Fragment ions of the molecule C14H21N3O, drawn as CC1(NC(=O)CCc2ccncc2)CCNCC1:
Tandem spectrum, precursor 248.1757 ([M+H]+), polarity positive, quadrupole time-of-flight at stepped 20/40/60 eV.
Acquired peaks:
{(77.0388,2) "C6H5+", (93.0577,3) "C6H7N+", (98.0972,37) "C6H12N+", (106.0660,59) "C7H8N+", (133.0765,3) "C8H9N2+", (151.0878,100) "C8H11N2O+", (231.1491,2) "C14H19N2O+", (248.1764,90) "C14H22N3O+"}
